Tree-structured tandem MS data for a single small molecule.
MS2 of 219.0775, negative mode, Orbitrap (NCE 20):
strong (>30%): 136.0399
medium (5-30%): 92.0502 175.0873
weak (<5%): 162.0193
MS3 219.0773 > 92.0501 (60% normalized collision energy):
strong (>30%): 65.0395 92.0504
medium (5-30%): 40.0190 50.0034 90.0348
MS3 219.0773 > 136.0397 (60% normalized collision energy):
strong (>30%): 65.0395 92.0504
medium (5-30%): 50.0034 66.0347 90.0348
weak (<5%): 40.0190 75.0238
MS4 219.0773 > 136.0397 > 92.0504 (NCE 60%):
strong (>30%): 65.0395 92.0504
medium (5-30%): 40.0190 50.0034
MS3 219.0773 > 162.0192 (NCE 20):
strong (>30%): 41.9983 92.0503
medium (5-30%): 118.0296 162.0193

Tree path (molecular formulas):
C11H11N2O3- -(C5H5NO3)-> C6H6N-
C11H11N2O3- -(C4H5NO)-> C7H6NO2- -(CO2)-> C6H6N-
C11H11N2O3- -(C3H7N)-> C8H4NO3-
{"adduct": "[M-H]-", "formula": "C11H12N2O3", "smiles": "O=C(Nc1cccc(C(=O)O)c1)NC1CC1", "name": "3-[(cyclopropylcarbamoyl)amino]benzoic acid"}
